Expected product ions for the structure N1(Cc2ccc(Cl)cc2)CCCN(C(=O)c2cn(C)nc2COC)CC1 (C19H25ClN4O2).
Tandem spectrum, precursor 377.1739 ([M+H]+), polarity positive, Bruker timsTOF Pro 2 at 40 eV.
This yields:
strong (>30%): 123.056 153.066
medium (5-30%): 125.016
weak (<5%): 166.098 220.132
